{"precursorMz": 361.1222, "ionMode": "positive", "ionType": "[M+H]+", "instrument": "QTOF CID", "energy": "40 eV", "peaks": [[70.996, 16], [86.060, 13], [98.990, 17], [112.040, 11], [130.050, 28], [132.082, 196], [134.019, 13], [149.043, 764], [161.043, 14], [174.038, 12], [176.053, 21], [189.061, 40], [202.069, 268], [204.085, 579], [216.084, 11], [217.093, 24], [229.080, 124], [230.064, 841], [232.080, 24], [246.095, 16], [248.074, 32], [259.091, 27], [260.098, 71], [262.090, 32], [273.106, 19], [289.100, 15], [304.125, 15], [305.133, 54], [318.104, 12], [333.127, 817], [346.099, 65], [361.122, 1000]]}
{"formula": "C18H20N2O4S", "smiles": "CCc1ccc(-c2nc(C)c(C(=O)N3CCOC(C(=O)O)C3)s2)cc1", "name": "4-[2-(4-ethylphenyl)-4-methyl-1,3-thiazole-5-carbonyl]morpholine-2-carboxylic acid"}
